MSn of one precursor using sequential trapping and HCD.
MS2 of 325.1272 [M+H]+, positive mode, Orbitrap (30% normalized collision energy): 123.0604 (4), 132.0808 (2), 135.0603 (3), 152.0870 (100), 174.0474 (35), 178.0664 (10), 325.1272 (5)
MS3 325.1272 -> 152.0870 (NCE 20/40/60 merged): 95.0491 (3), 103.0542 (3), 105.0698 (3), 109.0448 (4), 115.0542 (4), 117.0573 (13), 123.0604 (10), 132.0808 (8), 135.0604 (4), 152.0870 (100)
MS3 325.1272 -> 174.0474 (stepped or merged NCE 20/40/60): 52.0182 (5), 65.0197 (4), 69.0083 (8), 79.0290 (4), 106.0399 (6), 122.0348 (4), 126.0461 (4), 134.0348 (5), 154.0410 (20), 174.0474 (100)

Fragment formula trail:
C15H16F3N4O+ -(C6H5F2N3O)-> C9H11FN+
C15H16F3N4O+ -(C9H10FN)-> C6H6F2N3O+
Which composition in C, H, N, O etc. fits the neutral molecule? C15H15F3N4O
Top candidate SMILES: O=C(Nc1ccn(CC(F)F)n1)N1CCc2cc(F)ccc2C1
